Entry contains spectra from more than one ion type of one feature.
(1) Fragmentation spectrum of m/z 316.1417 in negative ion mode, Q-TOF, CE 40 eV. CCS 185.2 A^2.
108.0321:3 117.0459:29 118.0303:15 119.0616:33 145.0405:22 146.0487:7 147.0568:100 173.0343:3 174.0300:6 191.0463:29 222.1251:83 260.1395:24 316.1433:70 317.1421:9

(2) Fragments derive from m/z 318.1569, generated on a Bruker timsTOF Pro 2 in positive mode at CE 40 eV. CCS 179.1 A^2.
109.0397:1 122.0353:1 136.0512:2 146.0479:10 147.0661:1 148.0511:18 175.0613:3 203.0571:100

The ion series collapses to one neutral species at 317.1490 from 316.1417 as [M-H]-, 317.1496 from 318.1569 as [M+H]+.
Formula	C15H19N5O3
Fragments	from the [M+H]+ precursor, 203.0571 C9H7N4O2+, 175.0613 C8H7N4O+, 148.0511 C7H6N3O+
Smiles	CCC1CN(C(=O)c2cnn(-c3ccc(=O)[nH]n3)c2C)CCO1
